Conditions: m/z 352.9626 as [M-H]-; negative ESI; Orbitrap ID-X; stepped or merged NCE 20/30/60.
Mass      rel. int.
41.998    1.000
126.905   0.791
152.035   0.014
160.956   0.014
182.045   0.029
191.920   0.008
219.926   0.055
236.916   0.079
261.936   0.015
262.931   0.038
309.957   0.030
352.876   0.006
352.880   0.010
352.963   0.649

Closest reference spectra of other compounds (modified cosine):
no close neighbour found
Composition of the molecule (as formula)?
C9H11IN2O5
Are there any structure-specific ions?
126.905 = iodide; 41.998 = cyanate
Key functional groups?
alcohol; pyrimidine
Molecular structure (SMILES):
O=c1[nH]c(=O)n(C2CC(O)C(CO)O2)cc1I
Name:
idoxuridine
